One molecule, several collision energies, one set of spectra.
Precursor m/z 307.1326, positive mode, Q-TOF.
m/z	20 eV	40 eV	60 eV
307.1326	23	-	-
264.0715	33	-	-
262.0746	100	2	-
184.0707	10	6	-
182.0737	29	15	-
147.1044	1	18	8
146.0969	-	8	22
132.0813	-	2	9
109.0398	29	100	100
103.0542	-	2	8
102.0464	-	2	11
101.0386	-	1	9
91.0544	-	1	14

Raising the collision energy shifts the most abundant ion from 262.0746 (C13H13ClN3O+) to 109.0398 (C5H5N2O+).
- Which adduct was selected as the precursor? [M+H]+
- Interpreted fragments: 262.0746 C13H13ClN3O+; 182.0737 C10H13ClN+; 147.1044 C10H13N+; 146.0969 C10H12N+; 109.0398 C5H5N2O+; 102.0464 C8H6+; 91.0544 C7H7+
- Candidate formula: C15H19ClN4O
- Identify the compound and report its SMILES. CN(C)CC(NC(=O)c1cnn(C)c1)c1ccc(Cl)cc1
